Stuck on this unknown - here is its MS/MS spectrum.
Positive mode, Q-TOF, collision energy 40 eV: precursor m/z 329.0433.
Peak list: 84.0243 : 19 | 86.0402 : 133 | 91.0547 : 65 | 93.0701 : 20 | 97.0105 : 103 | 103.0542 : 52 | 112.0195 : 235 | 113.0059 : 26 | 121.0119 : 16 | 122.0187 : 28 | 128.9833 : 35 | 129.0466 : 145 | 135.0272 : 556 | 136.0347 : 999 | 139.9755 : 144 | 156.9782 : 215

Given [M+H]+, one obtains M = 329.0433 - 1.0073 = 328.0360 Da.
Accurate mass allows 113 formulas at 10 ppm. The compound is C13H13FN2O3S2 (+2.6 ppm, 8 rings plus double bonds).
Subformula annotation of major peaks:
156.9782 C6H5OS2+, loss of C7H9FN2O2
129.0466 C5H6FN2O+, loss of C8H8O2S2
112.0195 C5H3FNO+, loss of C8H11NO2S2
97.0105 C5H5S+, loss of C8H9FN2O3S
86.0402 C4H5FN+, loss of C9H9NO3S2
Parts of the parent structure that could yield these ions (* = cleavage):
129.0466 *NC(=O)c1cc(F)c[nH]1
112.0195 *C(=O)c1cc(F)c[nH]1
86.0402 *c1cc(F)c[nH]1
Assigned: 4-fluoro-N-[(2S,4S)-2-methyl-1,1-dioxo-2H,3H,4H-1lambda6-thieno[2,3-b]thiopyran-4-yl]-1H-pyrrole-2-carboxamide / C13H13FN2O3S2 / CC1CC(NC(=O)c2cc(F)c[nH]2)c2ccsc2S1(=O)=O
